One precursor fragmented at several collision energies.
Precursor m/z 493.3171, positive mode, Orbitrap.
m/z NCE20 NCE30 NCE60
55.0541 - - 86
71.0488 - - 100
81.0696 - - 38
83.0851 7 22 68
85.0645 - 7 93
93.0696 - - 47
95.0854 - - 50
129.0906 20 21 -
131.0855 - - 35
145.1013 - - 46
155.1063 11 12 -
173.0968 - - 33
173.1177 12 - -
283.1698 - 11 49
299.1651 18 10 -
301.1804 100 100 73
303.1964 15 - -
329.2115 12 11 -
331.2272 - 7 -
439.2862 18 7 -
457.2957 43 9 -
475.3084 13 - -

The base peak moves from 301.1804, C19H25O3+, at the lowest energy to 71.0488, C4H7O+, at the highest.
1. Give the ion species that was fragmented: [M+H-H2O]+
2. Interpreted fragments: 475.3084 C28H43O6+, 457.2957 C28H41O5+, 439.2862 C28H39O4+, 329.2115 C21H29O3+, 303.1964 C19H27O3+, 301.1804 C19H25O3+, 299.1651 C19H23O3+, 283.1698 C19H23O2+
3. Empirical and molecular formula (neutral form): C28H46O8
4. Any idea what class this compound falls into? Steroids and steroid derivatives / Bile acids, alcohols and derivatives
5. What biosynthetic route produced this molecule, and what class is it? Terpenoids; Steroids
6. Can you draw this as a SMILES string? CC(CC(O)C(C)(O)C1CCC2(O)C3=CC(=O)C4CC(O)C(O)CC4(C)C3CCC12C)C(C)(O)CO
